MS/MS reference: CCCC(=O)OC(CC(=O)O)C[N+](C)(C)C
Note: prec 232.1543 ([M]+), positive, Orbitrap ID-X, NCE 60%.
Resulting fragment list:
Major (over 30%):
85.028
Moderate (5 to 30%):
57.033	60.081
Minor (up to 5%):
41.039	43.054	84.081
